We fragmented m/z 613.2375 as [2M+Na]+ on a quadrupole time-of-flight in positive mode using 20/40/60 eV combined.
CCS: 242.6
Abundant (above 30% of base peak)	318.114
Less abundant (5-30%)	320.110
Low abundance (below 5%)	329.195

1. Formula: C15H21NO3S
2. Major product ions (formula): 318.114 C15H21NNaO3S+
